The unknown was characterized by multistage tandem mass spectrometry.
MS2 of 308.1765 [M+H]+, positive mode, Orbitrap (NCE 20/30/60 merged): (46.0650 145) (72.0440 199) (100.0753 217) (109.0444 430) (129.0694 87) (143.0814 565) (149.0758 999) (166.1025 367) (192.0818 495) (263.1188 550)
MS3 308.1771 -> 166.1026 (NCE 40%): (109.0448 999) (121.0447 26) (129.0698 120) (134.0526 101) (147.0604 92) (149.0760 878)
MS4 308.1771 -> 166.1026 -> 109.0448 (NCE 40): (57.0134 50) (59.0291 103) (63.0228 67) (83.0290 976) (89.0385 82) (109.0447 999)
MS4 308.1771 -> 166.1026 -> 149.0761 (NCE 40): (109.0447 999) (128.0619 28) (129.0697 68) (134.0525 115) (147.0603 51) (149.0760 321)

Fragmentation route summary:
C16H23FN3O2+ -(C6H10N2O2)-> C10H13FN+ -(C3H7N)-> C7H6F+
C16H23FN3O2+ -(C6H10N2O2)-> C10H13FN+ -(H3N)-> C10H10F+
1. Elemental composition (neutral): C16H22FN3O2
2. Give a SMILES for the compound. CN(C)C(=O)CCNC(=O)N1CCCC1c1cccc(F)c1
